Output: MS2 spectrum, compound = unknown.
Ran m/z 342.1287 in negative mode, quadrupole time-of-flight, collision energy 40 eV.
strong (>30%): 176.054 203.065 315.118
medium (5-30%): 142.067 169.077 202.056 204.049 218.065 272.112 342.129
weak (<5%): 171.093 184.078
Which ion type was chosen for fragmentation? [M-H]-. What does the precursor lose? CHN (hydrogen cyanide) to 315.118. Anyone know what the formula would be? C18H21N3O2S. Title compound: N-{6H,7H,8H,9H-naphtho[1,2-d][1,3]thiazol-2-yl}-2-(6-oxopiperidin-2-yl)acetamide. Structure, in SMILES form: c12nc(NC(=O)CC3CCCC(=O)N3)sc1ccc1c2CCCC1.
